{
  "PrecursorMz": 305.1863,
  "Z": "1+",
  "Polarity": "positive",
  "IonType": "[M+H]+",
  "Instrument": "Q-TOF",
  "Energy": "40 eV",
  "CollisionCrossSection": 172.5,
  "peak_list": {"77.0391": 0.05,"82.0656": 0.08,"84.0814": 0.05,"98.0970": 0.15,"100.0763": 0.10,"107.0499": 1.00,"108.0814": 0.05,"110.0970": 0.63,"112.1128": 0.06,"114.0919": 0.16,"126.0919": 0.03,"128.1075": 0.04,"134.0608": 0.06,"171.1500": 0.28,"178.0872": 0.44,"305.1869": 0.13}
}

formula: C17H24N2O3
name: 1-[(4aS,8aR)-6-ethyl-octahydro-2H-pyrido[4,3-b][1,4]oxazin-4-yl]-2-(3-hydroxyphenyl)ethan-1-one
smiles: C1CN(C(=O)Cc2cccc(O)c2)C2CN(CC)CCC2O1
